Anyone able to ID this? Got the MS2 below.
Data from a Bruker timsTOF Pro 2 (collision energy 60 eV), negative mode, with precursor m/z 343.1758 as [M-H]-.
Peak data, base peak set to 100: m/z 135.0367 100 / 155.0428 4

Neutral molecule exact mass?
344.1824
Give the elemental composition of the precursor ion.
C16H22F3N4O-
Assigned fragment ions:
155.0428 C7H5F2N2-; 135.0367 C7H4FN2-
Which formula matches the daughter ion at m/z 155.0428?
C7H5F2N2-
What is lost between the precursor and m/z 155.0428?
C9H17FN2O
What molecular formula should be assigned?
C16H23F3N4O
How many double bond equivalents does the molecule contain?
6
What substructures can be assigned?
tertiary amine; urea; pyridine; trifluoromethyl
Give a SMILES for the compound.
Cc1cc(NC(=O)NCC2CCCCN(C)C2)cnc1C(F)(F)F
Which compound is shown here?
3-[5-methyl-6-(trifluoromethyl)pyridin-3-yl]-1-[(1-methylazepan-3-yl)methyl]urea
